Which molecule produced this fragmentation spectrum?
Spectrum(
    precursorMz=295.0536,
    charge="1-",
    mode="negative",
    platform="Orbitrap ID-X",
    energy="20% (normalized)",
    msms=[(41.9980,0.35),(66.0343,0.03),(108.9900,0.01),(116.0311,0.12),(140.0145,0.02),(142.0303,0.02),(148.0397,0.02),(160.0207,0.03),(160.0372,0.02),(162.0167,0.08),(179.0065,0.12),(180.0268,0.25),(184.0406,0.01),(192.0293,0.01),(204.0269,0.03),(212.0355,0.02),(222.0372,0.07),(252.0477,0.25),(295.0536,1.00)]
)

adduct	[M-H]-
formula	C10H11F3N2O5
class	Pyrimidine nucleosides / Pyrimidine 2-deoxyribonucleosides
smiles	O1C(CO)C(O)CC1n1cc(C(F)(F)F)c(=O)[nH]c1=O
name	Trifluridine
